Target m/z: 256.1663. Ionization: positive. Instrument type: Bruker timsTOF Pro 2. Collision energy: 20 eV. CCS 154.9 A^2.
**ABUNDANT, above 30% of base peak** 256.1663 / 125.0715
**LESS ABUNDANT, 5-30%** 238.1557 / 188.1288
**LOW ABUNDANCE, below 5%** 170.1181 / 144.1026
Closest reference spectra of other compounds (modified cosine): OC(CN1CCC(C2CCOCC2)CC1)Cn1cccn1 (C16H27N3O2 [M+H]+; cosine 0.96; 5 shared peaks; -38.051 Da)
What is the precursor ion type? [M+H]+
What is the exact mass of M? 255.1583
What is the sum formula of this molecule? C12H21N3O3
Give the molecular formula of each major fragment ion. 238.1557 C12H20N3O2+; 188.1288 C9H18NO3+; 125.0715 C6H9N2O+
double_bond_equivalents: 4
Which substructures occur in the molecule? alcohol; methoxy; tertiary amine; morpholine; pyrazole
Enter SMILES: COCC1CN(CC(O)Cn2cccn2)CCO1
What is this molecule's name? 1-[2-(methoxymethyl)morpholin-4-yl]-3-(1H-pyrazol-1-yl)propan-2-ol
